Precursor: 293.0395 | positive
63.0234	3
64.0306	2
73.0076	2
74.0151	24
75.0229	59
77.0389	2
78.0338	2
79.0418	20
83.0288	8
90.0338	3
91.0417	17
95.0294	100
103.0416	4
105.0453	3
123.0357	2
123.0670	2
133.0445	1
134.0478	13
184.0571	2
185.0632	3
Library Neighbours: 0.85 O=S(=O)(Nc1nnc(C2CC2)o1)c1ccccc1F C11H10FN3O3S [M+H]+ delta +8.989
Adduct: [M+H]+
Candidate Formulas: C13H9FN2O3S (+1.5 ppm), C11H14FO4PS (-4.2 ppm), C16H8N2O2S (+5.4 ppm); 68 CHNOPSFCl formulas within 10 ppm
Formula: C13H9FN2O3S
Fragments: 95.0294 C6H4F+; 75.0229 C6H3+; 74.0151 C6H2+
Smiles: O=S(=O)(Nc1noc2ccccc12)c1ccccc1F
Instrument: Bruker timsTOF Pro 2
Collision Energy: 60 eV
Ccs: 156.4
